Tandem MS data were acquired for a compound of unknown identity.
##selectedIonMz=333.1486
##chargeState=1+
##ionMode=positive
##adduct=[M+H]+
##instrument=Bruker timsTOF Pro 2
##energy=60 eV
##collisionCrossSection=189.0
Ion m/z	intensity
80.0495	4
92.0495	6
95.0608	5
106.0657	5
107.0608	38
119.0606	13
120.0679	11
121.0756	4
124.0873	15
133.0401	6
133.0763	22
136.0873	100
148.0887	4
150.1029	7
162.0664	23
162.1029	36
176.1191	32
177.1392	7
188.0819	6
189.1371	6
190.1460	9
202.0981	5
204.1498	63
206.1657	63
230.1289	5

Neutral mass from [M+H]+: 333.1486 - 1.0073 = 332.1413 Da.
formula_candidates=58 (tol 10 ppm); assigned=C17H21ClN4O; error=+2.8 ppm; rdbe=9
Can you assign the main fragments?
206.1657 C12H20N3+, loss of C5H2ClNO
204.1498 C12H18N3+, loss of C5H4ClNO
176.1191 C10H14N3+, loss of C7H8ClNO
162.1029 C9H12N3+, loss of C8H10ClNO
162.0664 C8H8N3O+, loss of C9H14ClN
136.0873 C7H10N3+, loss of C10H12ClNO
107.0608 C6H7N2+, loss of C11H15ClN2O
Parts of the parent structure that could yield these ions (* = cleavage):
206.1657 *NCc1ccc(N2CCC(C)CC2)nc1
204.1498 *NCc1ccc(N2CCC(C)CC2)nc1
107.0608 *NCc1ccc(*)nc1
All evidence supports C17H21ClN4O with the connectivity n1cc(CNC(=O)c2cc(Cl)c[nH]2)ccc1N1CCC(C)CC1.
